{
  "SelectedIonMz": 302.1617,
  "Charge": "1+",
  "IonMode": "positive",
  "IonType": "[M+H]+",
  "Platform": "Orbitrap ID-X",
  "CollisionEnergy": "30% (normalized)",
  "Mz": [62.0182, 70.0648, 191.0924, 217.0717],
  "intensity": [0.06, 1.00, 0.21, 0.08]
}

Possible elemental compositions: C7H21ClFN9O (+0.9 ppm), C15H19N5O2 (+1.8 ppm), C12H20FN5O3 (-2.0 ppm), C12H23ClF3N3 (+3.9 ppm); 11 CHNOPSFCl formulas within 5 ppm
Provide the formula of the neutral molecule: C15H19N5O2
Translate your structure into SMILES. c1cnc(C#N)c(OC2CCN(C(=O)NC3CCCC3)C2)n1
